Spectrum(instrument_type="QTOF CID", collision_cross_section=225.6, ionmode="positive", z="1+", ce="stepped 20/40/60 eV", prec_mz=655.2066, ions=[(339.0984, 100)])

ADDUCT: [2M+Na]+
FORMULA: C14H13FN6O2
PRECURSOR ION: C28H26F2N12NaO4+
